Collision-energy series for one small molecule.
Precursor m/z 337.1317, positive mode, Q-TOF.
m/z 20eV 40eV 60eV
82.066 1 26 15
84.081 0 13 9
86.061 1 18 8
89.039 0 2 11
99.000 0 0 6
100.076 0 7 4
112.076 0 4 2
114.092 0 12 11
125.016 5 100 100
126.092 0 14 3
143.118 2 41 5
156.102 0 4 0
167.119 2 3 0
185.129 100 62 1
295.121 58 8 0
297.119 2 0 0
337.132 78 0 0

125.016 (C7H6Cl+) becomes the base peak at high energy, while 185.129 (C9H17N2O2+) holds that role at low energy.
adduct: [M+H]+
fragments: 295.121 C15H20ClN2O2+, 185.129 C9H17N2O2+, 143.118 C7H15N2O+, 126.092 C7H12NO+, 125.016 C7H6Cl+, 114.092 C6H12NO+, 89.039 C7H5+, 86.061 C4H8NO+
formula: C17H21ClN2O3
smiles: N1(C(=O)Cc2ccccc2Cl)CCC2OCCN(C(C)=O)C2C1
name: 1-{4-acetyl-octahydro-2H-pyrido[4,3-b][1,4]oxazin-6-yl}-2-(2-chlorophenyl)ethan-1-one
